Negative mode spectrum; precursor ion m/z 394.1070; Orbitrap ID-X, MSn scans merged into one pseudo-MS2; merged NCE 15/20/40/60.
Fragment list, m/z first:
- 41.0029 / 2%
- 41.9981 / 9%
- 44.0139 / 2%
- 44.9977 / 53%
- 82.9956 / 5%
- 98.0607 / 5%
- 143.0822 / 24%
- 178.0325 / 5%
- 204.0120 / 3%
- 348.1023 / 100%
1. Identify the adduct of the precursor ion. [M+HCOO]-
2. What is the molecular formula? C16H19N3O4S
3. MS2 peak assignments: 348.1023 C16H18N3O4S-; 143.0822 C6H11N2O2-; 98.0607 C5H8NO-; 82.9956 C4H3S-; 41.9981 CNO-
4. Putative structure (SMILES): Cc1oc(-c2cccs2)nc1CC(=O)N1CCC(O)(C(N)=O)CC1
